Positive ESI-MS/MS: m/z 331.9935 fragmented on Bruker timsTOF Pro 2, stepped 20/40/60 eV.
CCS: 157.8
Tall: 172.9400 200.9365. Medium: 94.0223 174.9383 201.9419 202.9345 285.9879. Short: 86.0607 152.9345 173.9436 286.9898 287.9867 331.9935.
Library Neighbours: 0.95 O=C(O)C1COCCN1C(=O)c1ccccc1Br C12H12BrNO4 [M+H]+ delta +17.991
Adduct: [M+H]+
Formula: C12H11BrFNO4
Precursor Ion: C12H12BrFNO4+
Neutral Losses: CH2O2 (formic acid (or H2O + CO)) to 285.9879
Groups: carboxylic acid; amide; benzene ring; morpholine; aryl fluoride; aryl bromide
Smiles: O=C(O)C1COCCN1C(=O)c1cc(F)ccc1Br
